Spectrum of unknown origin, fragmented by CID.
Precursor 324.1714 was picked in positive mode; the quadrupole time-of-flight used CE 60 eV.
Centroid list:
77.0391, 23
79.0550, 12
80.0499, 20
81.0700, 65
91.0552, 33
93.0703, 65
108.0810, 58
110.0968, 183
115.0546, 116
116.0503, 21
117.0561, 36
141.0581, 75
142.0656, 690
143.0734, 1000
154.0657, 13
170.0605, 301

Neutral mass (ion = [M+H]+): 324.1714 - 1.0073 = 323.1641 Da.
Accurate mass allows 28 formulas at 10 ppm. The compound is C19H21N3O2 (+2.3 ppm, 11 rings plus double bonds).
Working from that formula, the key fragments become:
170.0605 C11H8NO+, loss of C8H14N2O
143.0734 C10H9N+, loss of C9H13N2O2
142.0656 C10H8N+, loss of C9H14N2O2
141.0581 C10H7N+, loss of C9H15N2O2
110.0968 C7H12N+, loss of C12H10N2O2
93.0703 C7H9+, loss of C12H13N3O2
81.0700 C6H9+, loss of C13H13N3O2
Substructures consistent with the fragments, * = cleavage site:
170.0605 *C(=O)Cc1cccc2ncccc12
143.0734 *Cc1cccc2ncccc12
142.0656 *Cc1cccc2ncccc12
141.0581 *Cc1cccc2ncccc12
Spectrum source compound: NC(=O)C12CCCC1CN(C(=O)Cc1cccc3ncccc13)C2, C19H21N3O2.
